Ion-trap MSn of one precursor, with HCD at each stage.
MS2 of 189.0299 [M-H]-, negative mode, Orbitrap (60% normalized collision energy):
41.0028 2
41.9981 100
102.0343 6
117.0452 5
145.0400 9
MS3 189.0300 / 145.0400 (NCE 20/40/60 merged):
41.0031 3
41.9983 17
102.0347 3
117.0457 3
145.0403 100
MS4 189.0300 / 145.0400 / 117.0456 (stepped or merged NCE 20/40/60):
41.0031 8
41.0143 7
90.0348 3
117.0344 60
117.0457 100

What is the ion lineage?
C9H5N2O3-, minus CO2 gives C8H5N2O-, minus CO gives C7H5N2-
Suggest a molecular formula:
C9H6N2O3
SMILES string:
O=C(O)c1n[nH]c(=O)c2ccccc12
